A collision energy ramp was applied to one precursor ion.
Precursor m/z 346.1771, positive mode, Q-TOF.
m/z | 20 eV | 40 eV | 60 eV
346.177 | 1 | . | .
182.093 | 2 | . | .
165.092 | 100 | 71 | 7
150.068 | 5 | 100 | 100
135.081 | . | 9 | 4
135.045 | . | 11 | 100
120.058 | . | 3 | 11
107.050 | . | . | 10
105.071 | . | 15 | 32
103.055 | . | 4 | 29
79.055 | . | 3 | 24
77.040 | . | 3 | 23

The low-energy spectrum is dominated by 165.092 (C10H13O2+), the high-energy spectrum by 135.045 (C8H7O2+).
- Which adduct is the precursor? [M+H]+
- Identify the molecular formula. C18H23N3O4
- What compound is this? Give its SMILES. COc1ccc(OC)c(C(C)NC(=O)Cn2cc3c(n2)CCOC3)c1
